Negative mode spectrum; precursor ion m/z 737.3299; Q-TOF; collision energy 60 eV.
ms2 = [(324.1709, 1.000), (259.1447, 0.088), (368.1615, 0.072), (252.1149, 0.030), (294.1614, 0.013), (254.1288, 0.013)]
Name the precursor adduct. [2M-H]-
Based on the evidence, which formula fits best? C20H23N3O4
Q: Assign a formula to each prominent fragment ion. 368.1615 C20H22N3O4-, 324.1709 C19H22N3O2-
Structure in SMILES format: Cc1c(C(=O)O)cnn1-c1ccc(C(=O)NC2C3CCOC3C2(C)C)cc1
